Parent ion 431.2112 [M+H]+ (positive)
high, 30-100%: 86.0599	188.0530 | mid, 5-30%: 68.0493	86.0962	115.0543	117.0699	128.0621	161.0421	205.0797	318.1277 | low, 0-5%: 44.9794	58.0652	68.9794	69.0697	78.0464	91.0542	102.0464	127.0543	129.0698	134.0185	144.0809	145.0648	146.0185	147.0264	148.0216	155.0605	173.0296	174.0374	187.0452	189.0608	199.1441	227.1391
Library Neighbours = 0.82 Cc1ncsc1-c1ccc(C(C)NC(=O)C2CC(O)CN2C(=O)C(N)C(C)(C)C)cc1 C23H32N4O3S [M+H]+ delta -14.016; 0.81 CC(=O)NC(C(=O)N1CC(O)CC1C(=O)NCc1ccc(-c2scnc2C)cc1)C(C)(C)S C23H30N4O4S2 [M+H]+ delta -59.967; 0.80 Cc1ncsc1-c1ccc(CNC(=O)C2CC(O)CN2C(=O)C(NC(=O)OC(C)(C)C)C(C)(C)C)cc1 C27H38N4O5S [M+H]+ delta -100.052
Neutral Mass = 430.2039
Formula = C22H30N4O3S
Diagnostic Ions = 91.0542 = benzyl/tropylium
Groups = amide, alcohol, primary amine, benzene ring, pyrrolidine, thiazole
Smiles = Cc1ncsc1-c1ccc(CNC(=O)C2CC(O)CN2C(=O)C(N)C(C)(C)C)cc1
Instrument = Orbitrap ID-X, MSn scans merged into one pseudo-MS2
Collision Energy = NCE 20/30/40/60 merged
